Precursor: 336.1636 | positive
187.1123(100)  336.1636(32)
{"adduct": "[M+H]+", "candidate_formulas": "C18H25NO3S (+2.4 ppm), C13H23F2N5OS (-8.4 ppm), C15H27Cl2N3O (+9.6 ppm); 35 CHNOPSFCl formulas within 10 ppm", "formula": "C18H25NO3S", "fragments": "187.1123 C13H15O+", "smiles": "CS(=O)(=O)C1CCN(C(=O)c2ccc(C3CCCCC3)cc2)C1", "instrument": "Bruker timsTOF Pro 2", "collision_energy": "20 eV", "ccs": "186.2"}
